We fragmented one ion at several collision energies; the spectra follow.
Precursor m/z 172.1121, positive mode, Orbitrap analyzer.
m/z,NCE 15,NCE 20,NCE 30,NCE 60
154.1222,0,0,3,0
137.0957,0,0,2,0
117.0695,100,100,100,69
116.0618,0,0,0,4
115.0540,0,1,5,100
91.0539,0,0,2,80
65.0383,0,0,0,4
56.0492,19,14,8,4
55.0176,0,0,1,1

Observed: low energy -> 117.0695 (C9H9+) base peak; high energy -> 115.0540 (C9H7+) base peak.
{"adduct": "[M+H]+", "fragments": "117.0695 C9H9+; 115.0540 C9H7+; 91.0539 C7H7+; 56.0492 C3H6N+", "formula": "C12H13N", "name": "rasagiline", "smiles": "C#CCNC1CCc2ccccc21"}
